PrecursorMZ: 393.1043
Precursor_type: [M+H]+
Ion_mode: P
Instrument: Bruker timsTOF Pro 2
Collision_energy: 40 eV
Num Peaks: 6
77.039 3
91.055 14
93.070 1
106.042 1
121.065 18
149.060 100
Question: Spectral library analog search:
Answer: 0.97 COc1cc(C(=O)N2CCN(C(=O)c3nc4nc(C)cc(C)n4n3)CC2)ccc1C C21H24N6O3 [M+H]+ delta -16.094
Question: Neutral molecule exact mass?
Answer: 392.0961
Question: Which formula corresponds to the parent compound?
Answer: C19H21ClN2O3S
Question: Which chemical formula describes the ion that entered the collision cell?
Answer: C19H22ClN2O3S+
Question: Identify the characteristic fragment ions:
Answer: 77.039 = phenyl
Question: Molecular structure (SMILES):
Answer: COc1cc(C(=O)N2CCC(C)(NC(=O)c3cc(Cl)cs3)C2)ccc1C
